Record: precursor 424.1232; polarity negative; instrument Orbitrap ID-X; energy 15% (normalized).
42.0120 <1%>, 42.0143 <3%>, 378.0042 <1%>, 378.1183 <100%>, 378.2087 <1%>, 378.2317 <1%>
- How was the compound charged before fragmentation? [M+HCOO]-
- Formulas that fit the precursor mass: C17H16F3N5O2 (-1.6 ppm), C12H22N5O7P (-1.8 ppm), C12H25ClF2N3O4P (+2.8 ppm), C12H19F6N5S (-4.1 ppm); 60 CHNOPSFCl formulas within 5 ppm
- Molecular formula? C17H16F3N5O2
- Molecular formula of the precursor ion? C18H17F3N5O4-
- Assign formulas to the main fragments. 378.1183 C17H15F3N5O2-
- Identify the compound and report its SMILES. C1C(=O)NCC1CNC(=O)c1cccc(Nc2nccc(C(F)(F)F)n2)c1
- Identify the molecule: N-[(5-oxopyrrolidin-3-yl)methyl]-3-{[4-(trifluoromethyl)pyrimidin-2-yl]amino}benzamide
